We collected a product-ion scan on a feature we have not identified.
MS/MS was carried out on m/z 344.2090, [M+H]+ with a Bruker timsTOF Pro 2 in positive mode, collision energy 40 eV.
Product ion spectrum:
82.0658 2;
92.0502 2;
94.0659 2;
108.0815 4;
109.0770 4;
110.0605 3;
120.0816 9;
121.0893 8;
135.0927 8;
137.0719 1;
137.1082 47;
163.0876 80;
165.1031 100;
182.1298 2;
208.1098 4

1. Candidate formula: C18H25N5O2
2. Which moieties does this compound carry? urea, pyridine
3. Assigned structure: CCc1n[nH]c(=O)c(CNC(=O)NCc2cc(C)nc(C)c2)c1CC
